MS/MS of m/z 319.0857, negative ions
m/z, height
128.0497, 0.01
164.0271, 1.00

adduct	[M-H]-
neutral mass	320.0928
candidate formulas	C16H17ClN2O3 (+0.6 ppm), C11H17ClF4N2O2 (+4.7 ppm), C13H17FO8 (+7.0 ppm), C15H14F2N4S (+7.0 ppm), C9H19F3N4OS2 (-7.1 ppm); 75 CHNOPSFCl formulas within 10 ppm
formula	C16H17ClN2O3
precursor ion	C16H16ClN2O3-
groups	carboxylic acid, amide, benzene ring, indole, piperidine, aryl chloride
smiles	Cn1c(C(=O)N2CCCC(C(=O)O)C2)c(Cl)c2ccccc21
instrument	Bruker timsTOF Pro 2
collision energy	60 eV
ccs	172.7
